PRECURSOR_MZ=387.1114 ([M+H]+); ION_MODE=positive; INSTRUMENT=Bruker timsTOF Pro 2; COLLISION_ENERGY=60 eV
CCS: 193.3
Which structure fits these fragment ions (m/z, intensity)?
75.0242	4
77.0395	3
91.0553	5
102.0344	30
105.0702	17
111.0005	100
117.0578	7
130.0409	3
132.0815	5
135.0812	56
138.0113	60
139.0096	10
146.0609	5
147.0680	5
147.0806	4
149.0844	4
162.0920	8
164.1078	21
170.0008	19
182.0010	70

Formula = C20H19ClN2O4
Smiles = c1(OC)cccc2c1CCN(C(=O)CCn1c(=O)oc3cc(Cl)ccc31)C2
